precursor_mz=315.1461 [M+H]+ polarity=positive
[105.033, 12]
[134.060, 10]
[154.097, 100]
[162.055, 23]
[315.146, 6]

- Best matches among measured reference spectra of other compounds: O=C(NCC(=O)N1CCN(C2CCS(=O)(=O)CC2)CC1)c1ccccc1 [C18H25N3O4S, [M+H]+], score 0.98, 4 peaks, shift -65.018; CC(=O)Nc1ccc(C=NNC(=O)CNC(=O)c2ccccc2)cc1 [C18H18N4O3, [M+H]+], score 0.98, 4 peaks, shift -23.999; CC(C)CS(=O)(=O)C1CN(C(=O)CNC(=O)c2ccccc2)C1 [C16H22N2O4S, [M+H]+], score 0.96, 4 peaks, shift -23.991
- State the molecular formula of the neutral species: C16H18N4O3
- Precursor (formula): C16H19N4O3+
- What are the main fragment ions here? 162.055 C9H8NO2+; 154.097 C7H12N3O+; 134.060 C8H8NO+; 105.033 C7H5O+
- RDB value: 10
- Structure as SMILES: O=C(CNC(=O)c1ccccc1)Nc1cnn(C2CCOC2)c1
- Instrument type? Orbitrap ID-X
- CE: NCE 20%
